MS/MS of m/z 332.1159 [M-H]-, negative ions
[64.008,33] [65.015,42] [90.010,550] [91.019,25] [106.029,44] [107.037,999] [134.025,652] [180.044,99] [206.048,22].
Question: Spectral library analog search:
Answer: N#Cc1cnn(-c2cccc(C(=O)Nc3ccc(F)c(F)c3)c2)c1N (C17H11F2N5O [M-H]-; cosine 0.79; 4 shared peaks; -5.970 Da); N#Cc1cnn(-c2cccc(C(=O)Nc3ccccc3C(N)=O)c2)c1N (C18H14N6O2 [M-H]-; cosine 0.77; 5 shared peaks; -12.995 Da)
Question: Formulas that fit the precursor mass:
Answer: C9H24ClN5O4S (-1.7 ppm), C18H15N5O2 (+1.8 ppm), C10H25ClFN5S2 (+2.3 ppm); 57 CHNOPSFCl formulas within 10 ppm
Question: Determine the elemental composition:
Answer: C18H15N5O2
Question: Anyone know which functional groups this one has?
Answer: amide; methoxy; nitrile; benzene ring; pyrazole
Question: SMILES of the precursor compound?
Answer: COc1ccccc1NC(=O)c1cccc(-n2ncc(C#N)c2N)c1
Question: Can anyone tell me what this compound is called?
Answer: 3-(5-amino-4-cyano-1H-pyrazol-1-yl)-N-(2-methoxyphenyl)benzamide
Question: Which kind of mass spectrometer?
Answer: Bruker timsTOF Pro 2
Question: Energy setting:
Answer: 60 eV
Question: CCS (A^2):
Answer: 178.5
